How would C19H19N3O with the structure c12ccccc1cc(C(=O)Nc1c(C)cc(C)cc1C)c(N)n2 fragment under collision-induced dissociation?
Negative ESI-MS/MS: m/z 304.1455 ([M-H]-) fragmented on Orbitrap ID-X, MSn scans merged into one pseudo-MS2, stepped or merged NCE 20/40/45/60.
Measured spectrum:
weak (up to 5%):
141.0458 [C9H5N2-]	160.0766 [C10H10NO-]
medium (5 to 30%):
169.0406 [C10H5N2O-]	286.1348 [C19H16N3-]
strong (over 30%):
143.0612 [C9H7N2-]	304.1454 [C19H18N3O-]
